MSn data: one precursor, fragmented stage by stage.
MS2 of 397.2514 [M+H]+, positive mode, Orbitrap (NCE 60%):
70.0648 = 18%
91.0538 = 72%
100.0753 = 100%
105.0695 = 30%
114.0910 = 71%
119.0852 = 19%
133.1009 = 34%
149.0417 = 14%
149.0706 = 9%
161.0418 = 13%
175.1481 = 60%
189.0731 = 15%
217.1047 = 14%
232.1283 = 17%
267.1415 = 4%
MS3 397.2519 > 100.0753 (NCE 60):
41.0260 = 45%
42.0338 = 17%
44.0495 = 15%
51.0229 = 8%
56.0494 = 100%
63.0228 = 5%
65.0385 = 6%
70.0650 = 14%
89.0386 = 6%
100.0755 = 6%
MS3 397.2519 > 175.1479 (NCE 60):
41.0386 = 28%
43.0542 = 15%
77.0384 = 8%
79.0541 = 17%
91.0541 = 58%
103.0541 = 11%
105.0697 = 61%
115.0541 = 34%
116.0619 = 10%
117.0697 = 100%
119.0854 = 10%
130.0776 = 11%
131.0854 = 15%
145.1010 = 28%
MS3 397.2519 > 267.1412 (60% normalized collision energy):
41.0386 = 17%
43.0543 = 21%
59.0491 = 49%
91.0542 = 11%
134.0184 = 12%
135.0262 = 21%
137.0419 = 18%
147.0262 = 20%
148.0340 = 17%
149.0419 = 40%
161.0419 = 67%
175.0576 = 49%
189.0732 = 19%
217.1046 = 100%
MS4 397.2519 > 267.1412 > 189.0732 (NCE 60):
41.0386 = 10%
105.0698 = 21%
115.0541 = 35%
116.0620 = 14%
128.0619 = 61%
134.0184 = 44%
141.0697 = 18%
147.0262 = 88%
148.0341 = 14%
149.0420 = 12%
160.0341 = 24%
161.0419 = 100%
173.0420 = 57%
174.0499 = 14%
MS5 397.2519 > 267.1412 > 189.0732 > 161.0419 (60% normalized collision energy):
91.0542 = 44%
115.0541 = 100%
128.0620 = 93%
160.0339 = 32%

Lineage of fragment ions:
C21H37N2O3S+ -(C16H27NO2S)-> C5H10NO+
C21H37N2O3S+ -(C6H14N2O)-> C15H23O2S+ -(C3H10O2)-> C12H13S+ -(C2H4)-> C10H9S+
Formula: C21H36N2O3S
Smiles: CC(C)c1cc(C(C)C)c(S(=O)(=O)NCCN2CCOCC2)c(C(C)C)c1
